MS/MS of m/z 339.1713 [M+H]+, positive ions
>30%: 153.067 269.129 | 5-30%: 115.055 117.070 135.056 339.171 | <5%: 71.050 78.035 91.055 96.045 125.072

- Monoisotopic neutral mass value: 338.1630
- Formulas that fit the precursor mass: C11H24FN6O3P (+2.6 ppm), C20H22N2O3 (+2.9 ppm), C11H27N6O2PS (-4.0 ppm), C20H22F4 (-5.1 ppm), C15H22F4N2O2 (+6.8 ppm); 45 CHNOPSFCl formulas within 10 ppm
- Molecular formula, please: C20H22N2O3
- Main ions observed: 269.129 C16H17N2O2+; 153.067 C7H9N2O2+; 135.056 C7H7N2O+; 117.070 C9H9+; 115.055 C9H7+
- Index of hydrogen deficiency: 11
- Can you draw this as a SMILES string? CN(C(=O)c1ccnc(OC2CCOC2)c1)C1Cc2ccccc2C1
- Title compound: N-(2,3-dihydro-1H-inden-2-yl)-N-methyl-2-(oxolan-3-yloxy)pyridine-4-carboxamide
- MS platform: Bruker timsTOF Pro 2
- CE: 20/40/60 eV combined
- CCS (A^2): 187.6
